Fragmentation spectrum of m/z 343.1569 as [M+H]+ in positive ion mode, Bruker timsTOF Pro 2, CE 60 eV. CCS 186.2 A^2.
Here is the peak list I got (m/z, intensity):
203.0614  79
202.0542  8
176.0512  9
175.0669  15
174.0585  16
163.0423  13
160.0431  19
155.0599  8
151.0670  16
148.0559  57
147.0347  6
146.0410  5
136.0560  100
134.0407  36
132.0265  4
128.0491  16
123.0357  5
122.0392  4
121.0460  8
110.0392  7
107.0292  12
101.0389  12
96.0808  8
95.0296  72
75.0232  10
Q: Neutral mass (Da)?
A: 342.1492
Q: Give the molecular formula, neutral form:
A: C18H19FN4O2
Q: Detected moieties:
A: amide, lactam, benzene ring, piperidine, pyrazole, aryl fluoride
Q: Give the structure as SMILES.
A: Cc1c(C(=O)N2CCCC3C(=O)NCC32)cnn1-c1ccc(F)cc1
